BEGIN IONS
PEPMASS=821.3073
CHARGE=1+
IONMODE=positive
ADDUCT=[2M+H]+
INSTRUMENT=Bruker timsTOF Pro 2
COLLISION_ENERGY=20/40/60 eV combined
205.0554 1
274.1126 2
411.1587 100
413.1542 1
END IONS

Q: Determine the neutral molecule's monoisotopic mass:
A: 410.1510
Q: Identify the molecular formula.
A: C22H23ClN4O2
Q: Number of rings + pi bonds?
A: 13
